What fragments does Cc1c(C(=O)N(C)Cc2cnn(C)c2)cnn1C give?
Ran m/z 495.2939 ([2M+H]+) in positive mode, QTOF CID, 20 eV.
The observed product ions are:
**s (above 30% of base peak)** 248.151
**m (5-30%)** 123.056; 166.097
**w (below 5%)** 95.062
